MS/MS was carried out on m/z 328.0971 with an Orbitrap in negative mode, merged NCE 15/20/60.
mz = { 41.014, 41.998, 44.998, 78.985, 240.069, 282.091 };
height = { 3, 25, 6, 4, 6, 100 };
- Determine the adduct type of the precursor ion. [M+HCOO]-
- Exact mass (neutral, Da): 283.0991
- Which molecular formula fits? C12H17N3O3S
- Determine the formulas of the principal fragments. 282.091 C12H16N3O3S-, 78.985 CH3O2S-, 41.998 CNO-
- Loss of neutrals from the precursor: CH2O2 (formic acid from the adduct) to 282.091
- Are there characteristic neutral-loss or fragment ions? 41.998 = cyanate
- Equivalents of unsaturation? 6
- Report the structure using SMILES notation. CC(C)c1ccc(C(=O)N=C(N)N)cc1S(C)(=O)=O
